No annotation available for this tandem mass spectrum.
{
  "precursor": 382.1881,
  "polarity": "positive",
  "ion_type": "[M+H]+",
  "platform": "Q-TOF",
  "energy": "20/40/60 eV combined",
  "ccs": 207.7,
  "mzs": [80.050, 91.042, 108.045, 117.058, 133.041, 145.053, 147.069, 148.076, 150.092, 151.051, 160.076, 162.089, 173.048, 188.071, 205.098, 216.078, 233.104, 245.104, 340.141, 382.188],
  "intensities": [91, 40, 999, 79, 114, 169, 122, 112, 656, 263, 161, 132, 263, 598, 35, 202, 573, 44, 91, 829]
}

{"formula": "C20H23N5O3", "groups": "amide, methoxy, benzene ring, pyridine", "smiles": "CCCOc1ccc(CNC(=O)c2nnn(-c3ccc(OC)cc3)c2C)cn1"}
